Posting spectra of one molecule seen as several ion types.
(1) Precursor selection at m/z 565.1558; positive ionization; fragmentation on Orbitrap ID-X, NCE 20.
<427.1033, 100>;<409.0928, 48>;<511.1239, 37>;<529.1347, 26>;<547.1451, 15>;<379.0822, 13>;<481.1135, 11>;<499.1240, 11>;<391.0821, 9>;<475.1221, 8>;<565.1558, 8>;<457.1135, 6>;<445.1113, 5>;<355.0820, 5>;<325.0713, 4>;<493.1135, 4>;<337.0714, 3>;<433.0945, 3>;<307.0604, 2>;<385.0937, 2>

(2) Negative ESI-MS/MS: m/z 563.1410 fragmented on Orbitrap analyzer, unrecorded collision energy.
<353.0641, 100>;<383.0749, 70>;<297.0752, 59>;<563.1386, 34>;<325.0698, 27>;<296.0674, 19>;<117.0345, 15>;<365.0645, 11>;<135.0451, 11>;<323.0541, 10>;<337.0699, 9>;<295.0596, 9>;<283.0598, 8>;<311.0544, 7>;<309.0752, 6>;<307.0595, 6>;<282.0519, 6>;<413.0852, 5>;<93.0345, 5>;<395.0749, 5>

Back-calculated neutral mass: 564.1485 from 565.1558 as [M+H]+, 564.1483 from 563.1410 as [M-H]-.
1. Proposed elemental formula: C26H28O14
2. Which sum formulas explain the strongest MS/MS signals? from the [M+H]+ precursor, 547.1451 C26H27O13+, 529.1347 C26H25O12+, 511.1239 C26H23O11+, 427.1033 C22H19O9+, 409.0928 C22H17O8+
3. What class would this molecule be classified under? Flavonoid glycosides
4. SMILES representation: O=c1cc(-c2ccc(O)cc2)oc2c(C3OCC(O)C(O)C3O)c(O)c(C3OC(CO)C(O)C(O)C3O)c(O)c12
5. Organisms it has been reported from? Passiflora incarnata, Vitex polygama, Vitex lucens and others
